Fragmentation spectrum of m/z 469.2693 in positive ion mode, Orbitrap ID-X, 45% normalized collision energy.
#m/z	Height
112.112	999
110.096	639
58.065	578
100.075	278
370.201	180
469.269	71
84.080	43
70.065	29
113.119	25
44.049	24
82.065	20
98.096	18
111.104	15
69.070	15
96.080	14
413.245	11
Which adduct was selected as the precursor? [M+H]+
Give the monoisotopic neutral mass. 468.2624
Formulas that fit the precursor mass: C27H36N2O5 (-0.9 ppm), C21H45N2O3PS2 (+2.4 ppm), C17H38Cl2N10O (+2.8 ppm); 57 CHNOPSFCl formulas within 5 ppm
Which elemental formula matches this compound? C27H36N2O5
Fragmentation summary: 370.201 C22H28NO4+, 112.112 C7H14N+, 110.096 C7H12N+, 100.075 C5H10NO+, 84.080 C5H10N+, 58.065 C3H8N+
Name: I-CBP112
Which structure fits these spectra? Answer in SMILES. CCC(=O)N1CCOc2c(cc(-c3ccc(OC)c(OC)c3)cc2OCC2CCCN(C)C2)C1
